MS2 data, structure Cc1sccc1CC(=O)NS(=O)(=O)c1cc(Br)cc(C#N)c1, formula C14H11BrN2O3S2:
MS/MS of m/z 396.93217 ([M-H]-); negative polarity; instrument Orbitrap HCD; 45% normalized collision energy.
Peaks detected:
mz,intensity,formula
41.99807,8,CNO-
63.96195,4,O2S-
78.91839,47,Br-
115.02978,2,
179.94485,6,C7H3BrN-
194.95577,16,
195.93968,100,
205.97849,2,C8H2N2O3S-
243.90687,4,C7H3BrNO2S-
258.91761,12,C7H4BrN2O2S-
